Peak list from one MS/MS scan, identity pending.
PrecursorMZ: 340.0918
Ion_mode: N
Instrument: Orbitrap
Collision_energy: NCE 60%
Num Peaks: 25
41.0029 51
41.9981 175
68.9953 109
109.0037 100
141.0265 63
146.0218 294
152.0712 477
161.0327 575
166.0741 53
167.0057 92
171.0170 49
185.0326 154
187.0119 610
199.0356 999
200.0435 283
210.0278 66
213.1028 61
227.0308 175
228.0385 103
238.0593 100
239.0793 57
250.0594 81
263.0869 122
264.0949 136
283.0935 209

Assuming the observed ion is [M-H]-, M is 340.0918 + 1.0073 = 341.0991 Da.
Accurate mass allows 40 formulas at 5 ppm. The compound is C15H14F3N3O3 (+1.0 ppm, 9 rings plus double bonds).
Key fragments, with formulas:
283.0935 C13H12F3N3O-, loss of C2HO2
161.0327 C6H4F3N2-, loss of C9H9NO3
152.0712 C8H10NO2-, loss of C7H3F3N2O
146.0218 C6H3F3N-, loss of C9H10N2O3
41.9981 CNO-, loss of C14H13F3N2O2; cyanate
Possible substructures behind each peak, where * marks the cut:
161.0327 *Nc1ccc(C(F)(F)F)nc1
152.0712 *c1coc(C2CCOCC2)n1
146.0218 *c1ccc(C(F)(F)F)nc1
The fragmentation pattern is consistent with O=C(Nc1ccc(C(F)(F)F)nc1)c1coc(C2CCOCC2)n1, formula C15H14F3N3O3.
